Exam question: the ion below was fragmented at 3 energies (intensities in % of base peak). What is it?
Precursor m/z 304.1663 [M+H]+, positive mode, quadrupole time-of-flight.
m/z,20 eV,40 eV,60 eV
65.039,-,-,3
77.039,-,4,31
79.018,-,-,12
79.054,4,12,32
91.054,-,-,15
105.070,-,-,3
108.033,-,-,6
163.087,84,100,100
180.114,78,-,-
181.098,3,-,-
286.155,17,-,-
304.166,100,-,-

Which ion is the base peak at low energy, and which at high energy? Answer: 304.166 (C16H22N3O3+) and 163.087 (C9H11N2O+), respectively.
Fragmentation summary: 286.155 C16H20N3O2+; 180.114 C9H14N3O+; 163.087 C9H11N2O+; 91.054 C7H7+; 79.054 C6H7+; 79.018 C5H3O+; 77.039 C6H5+
Candidate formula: C16H21N3O3
Suggested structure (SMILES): CC1CCCc2cc(C(=O)NC3CC(C(=O)O)C4CC34)nn21
